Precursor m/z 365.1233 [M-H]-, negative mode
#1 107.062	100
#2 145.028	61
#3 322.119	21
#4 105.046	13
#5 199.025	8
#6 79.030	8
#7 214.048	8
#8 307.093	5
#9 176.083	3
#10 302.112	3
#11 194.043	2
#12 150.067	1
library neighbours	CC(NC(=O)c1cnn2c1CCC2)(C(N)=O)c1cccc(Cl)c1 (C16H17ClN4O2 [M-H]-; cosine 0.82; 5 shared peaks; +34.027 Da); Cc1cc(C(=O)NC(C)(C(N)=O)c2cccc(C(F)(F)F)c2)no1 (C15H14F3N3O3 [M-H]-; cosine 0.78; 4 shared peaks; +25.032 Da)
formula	C17H17F3N4O2
fragments	322.119 C16H15F3N3O-; 214.048 C10H7F3NO-; 145.028 C7H4F3-; 105.046 C6H5N2-; 79.030 C4H3N2-
neutral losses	CHNO (isocyanic acid) to 322.119
smiles	CC(NC(=O)c1cnn2c1CCC2)(C(N)=O)c1cccc(C(F)(F)F)c1
instrument	Bruker timsTOF Pro 2
collision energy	40 eV
ccs	185.4
